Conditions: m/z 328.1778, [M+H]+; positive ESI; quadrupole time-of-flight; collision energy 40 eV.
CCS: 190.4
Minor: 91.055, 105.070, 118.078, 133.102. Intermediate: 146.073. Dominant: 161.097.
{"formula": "C17H21N5O2", "smiles": "CC(C)(C)c1ccc(C(=O)N2CC(n3cc(C(N)=O)nn3)C2)cc1"}
